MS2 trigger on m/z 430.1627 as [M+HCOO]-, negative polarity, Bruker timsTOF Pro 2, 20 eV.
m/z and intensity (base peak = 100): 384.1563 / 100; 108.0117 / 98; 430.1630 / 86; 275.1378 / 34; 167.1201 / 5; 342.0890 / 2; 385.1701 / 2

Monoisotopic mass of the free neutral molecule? 385.1647
Assign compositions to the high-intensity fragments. 384.1563 C15H25F3N3O3S-; 275.1378 C13H18F3N2O-; 108.0117 C2H6NO2S-
What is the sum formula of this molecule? C15H26F3N3O3S
double_bond_equivalents: 3
SMILES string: CN(C)S(=O)(=O)C1CN(C(=O)NCC2CC(C)(C)C2)CC1C(F)(F)F
